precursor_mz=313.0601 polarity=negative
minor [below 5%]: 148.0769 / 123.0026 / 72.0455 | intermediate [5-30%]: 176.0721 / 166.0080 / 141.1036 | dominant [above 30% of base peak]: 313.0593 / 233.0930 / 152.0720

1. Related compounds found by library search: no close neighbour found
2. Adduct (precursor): [M-H]-
3. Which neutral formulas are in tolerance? C13H15ClN2O5 (+1.4 ppm), C11H20ClFN2OS2 (-5.0 ppm), C11H11F5N2O3 (-5.1 ppm), C20H8F2N2 (+5.8 ppm); 72 CHNOPSFCl formulas within 10 ppm
4. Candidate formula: C13H15ClN2O5
5. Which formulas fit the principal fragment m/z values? 233.0930 C12H13N2O3-; 176.0721 C10H10NO2-; 166.0080 C8H5ClNO-; 152.0720 C8H10NO2-; 141.1036 C7H13N2O-
6. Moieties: carboxylic acid, amide, piperidine, furan, aryl chloride
7. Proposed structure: CNC(=O)C1CCC(C(=O)O)N(C(=O)c2ccc(Cl)o2)C1
8. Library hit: (2S,5S)-1-(5-chlorofuran-2-carbonyl)-5-(methylcarbamoyl)piperidine-2-carboxylic acid
9. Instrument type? Bruker timsTOF Pro 2
10. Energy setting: stepped 20/40/60 eV
11. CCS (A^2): 170.5
